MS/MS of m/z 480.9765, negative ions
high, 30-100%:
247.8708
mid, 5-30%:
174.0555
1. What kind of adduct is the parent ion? [M-H]-
2. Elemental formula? C19H20Br2N2O3
3. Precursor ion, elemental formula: C19H19Br2N2O3-
4. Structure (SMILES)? CC1(C)OCC(NC(=O)Nc2ccc(Br)cc2Br)C(c2ccccc2)O1
5. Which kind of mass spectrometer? Orbitrap ID-X
6. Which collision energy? NCE 30
